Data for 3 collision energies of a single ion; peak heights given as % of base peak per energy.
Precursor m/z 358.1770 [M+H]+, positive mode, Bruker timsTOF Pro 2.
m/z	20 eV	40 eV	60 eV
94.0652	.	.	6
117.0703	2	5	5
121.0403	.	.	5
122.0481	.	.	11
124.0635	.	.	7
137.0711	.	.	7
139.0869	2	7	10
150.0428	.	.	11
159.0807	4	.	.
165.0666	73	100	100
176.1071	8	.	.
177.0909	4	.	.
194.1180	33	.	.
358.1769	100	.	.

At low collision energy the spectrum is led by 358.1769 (C19H24N3O4+); at high energy, 165.0666 (C8H9N2O2+) takes over.
{"formula": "C19H23N3O4", "smiles": "Cc1cc(=O)n(C)cc1NC(=O)NC(CCC(=O)O)Cc1ccccc1", "name": "4-{[(1,4-dimethyl-6-oxo-1,6-dihydropyridin-3-yl)carbamoyl]amino}-5-phenylpentanoic acid"}
